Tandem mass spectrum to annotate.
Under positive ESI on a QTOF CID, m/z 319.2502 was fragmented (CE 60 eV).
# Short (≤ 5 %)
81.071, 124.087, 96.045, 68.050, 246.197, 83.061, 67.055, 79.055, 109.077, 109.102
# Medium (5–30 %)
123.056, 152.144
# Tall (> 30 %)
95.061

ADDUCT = [M+H]+
PRECURSOR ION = C18H31N4O+
FORMULA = C18H30N4O
RDBE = 6
GROUPS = amide, tertiary amine, piperidine, imidazole
SMILES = CN(C)C(C(=O)N1CCC(C2CCCC2)CC1)c1cncn1C
